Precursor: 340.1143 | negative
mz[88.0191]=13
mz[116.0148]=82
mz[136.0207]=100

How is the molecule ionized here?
[M-H]-
Provide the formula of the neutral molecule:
C15H20FN3O3S
What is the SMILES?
CS(=O)(=O)NCC1CCN(Cc2nc3ccc(F)cc3o2)CC1
Instrument:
Bruker timsTOF Pro 2
CE:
60 eV
Collision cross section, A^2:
196.9
